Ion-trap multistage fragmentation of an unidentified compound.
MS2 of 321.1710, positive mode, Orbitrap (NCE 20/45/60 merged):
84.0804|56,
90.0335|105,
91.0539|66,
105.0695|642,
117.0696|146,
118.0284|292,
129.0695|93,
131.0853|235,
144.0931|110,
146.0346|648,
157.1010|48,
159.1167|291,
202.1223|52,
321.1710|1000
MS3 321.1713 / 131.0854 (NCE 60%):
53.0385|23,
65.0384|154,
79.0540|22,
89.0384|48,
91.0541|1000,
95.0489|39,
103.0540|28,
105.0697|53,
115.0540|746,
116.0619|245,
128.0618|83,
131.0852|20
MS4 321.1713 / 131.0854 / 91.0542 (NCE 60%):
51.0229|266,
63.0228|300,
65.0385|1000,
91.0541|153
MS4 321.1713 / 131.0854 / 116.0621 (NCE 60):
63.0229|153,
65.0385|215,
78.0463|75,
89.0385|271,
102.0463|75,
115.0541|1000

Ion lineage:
C19H21N4O+, minus C9H10N4O gives C10H11+, minus C3H4 gives C7H7+
C19H21N4O+, minus C9H10N4O gives C10H11+, minus CH3 gives C9H8+
- So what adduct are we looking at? [M+H]+
- Top-ranked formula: C19H20N4O
- Can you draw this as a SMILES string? Cc1ccccc1C1CCN(C(=O)c2ccc3n[nH]nc3c2)CC1
